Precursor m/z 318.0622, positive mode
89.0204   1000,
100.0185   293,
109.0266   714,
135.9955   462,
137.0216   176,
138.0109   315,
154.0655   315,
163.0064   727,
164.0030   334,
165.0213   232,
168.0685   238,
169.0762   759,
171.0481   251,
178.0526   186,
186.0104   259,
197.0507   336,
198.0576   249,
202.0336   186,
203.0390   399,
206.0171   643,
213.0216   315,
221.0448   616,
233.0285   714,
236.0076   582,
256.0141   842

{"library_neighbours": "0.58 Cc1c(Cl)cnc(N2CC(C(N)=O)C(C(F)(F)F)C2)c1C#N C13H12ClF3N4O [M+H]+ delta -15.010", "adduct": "[M+H]+", "candidate_formulas": "C8H17ClN3O6P (+1.8 ppm), C13H11ClF3N3O (+2.0 ppm), C14H4FN9 (-7.7 ppm), C9H20NO5PS2 (+9.1 ppm), C14H14F3NS2 (+9.3 ppm); 66 CHNOPSFCl formulas within 10 ppm", "formula": "C13H11ClF3N3O", "smiles": "C(N)(=O)C1CN(c2cc(Cl)ccc2C#N)CC1C(F)(F)F", "instrument": "Bruker timsTOF Pro 2", "collision_energy": "60 eV", "ccs": "163.4"}
